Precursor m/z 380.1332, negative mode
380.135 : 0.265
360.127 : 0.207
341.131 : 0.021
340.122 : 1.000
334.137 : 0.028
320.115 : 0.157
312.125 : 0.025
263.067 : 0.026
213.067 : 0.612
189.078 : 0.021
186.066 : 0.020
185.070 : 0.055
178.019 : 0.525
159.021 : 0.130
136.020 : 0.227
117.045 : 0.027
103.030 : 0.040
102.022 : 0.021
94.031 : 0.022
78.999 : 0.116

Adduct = [M-H]-
Neutral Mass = 381.1413
Formula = C17H18F3N5O2
Precursor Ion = C17H17F3N5O2-
Smiles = c1cnc(OCC(F)(F)F)c(C(=O)NC2CCN(c3cccnn3)CC2)c1
Name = N-[1-(pyridazin-3-yl)piperidin-4-yl]-2-(2,2,2-trifluoroethoxy)pyridine-3-carboxamide
Instrument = Bruker timsTOF Pro 2
Collision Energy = stepped 20/40/60 eV
Ccs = 188.7
